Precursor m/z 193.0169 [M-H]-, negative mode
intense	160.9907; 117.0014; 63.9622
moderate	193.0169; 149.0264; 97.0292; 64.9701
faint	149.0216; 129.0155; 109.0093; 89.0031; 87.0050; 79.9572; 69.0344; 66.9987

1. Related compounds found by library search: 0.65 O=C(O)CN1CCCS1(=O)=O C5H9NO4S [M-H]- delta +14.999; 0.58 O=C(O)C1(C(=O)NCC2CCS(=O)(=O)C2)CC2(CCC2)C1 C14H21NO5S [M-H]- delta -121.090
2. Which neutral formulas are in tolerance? C7H3FN4O2 (+0.9 ppm), C8H7N2O2P (-1.7 ppm), C9H7ClN2O (-2.6 ppm), C6H10O5S (-3.7 ppm); 5 CHNOPSFCl formulas within 5 ppm
3. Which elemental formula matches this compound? C6H10O5S
4. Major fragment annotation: 160.9907 C5H5O4S-, 117.0014 C4H5O2S-, 97.0292 C5H5O2-, 79.9572 O3S-, 64.9701 HO2S-, 63.9622 O2S-
5. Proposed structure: COC1(C(=O)O)CCS(=O)(=O)C1
6. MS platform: Orbitrap ID-X, MSn scans merged into one pseudo-MS2
7. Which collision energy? merged NCE 15/20/40/60
